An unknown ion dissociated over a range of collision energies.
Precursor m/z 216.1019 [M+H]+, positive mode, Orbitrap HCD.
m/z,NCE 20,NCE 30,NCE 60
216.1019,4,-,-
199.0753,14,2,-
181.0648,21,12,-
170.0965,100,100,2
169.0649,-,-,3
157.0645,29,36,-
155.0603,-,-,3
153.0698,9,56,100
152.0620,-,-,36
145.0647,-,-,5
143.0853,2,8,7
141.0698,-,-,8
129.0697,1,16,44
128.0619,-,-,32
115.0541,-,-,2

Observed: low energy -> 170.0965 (C12H12N+) base peak; high energy -> 153.0698 (C12H9+) base peak.
{"fragments": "199.0753 C13H11O2+, 181.0648 C13H9O+, 170.0965 C12H12N+, 153.0698 C12H9+, 152.0620 C12H8+, 129.0697 C10H9+, 128.0619 C10H8+", "formula": "C13H13NO2", "name": "3-(2-Naphthyl)-L-alanine", "smiles": "NC(Cc1ccc2ccccc2c1)C(=O)O"}
